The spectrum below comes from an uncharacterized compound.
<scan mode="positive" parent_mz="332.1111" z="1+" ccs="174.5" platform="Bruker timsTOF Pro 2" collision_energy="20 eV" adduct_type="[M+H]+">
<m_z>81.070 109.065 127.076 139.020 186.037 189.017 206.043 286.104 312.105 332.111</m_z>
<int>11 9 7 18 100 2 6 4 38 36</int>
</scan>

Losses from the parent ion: FH (hydrogen fluoride) to 312.105
Provide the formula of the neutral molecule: C15H16F3NO4
Molecular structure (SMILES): C1CC(NC(=O)c2ccc(F)cc2OC(F)F)CCC1C(=O)O
